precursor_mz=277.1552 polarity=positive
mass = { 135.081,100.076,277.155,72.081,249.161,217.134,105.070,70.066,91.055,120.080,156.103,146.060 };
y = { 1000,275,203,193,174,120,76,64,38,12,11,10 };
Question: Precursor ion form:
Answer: [M+H-NH3]+
Question: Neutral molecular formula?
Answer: C15H23N3O3
Question: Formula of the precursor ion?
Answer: C15H21N2O3+
Question: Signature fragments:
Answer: 91.055 = benzyl/tropylium
Question: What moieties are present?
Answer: amide; methoxy; urea; benzene ring
Question: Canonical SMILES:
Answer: COCc1ccc(CNC(=O)NCC(C)(C)C(N)=O)cc1
Question: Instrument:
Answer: Bruker timsTOF Pro 2
Question: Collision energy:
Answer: 20 eV
Question: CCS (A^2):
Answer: 165.7
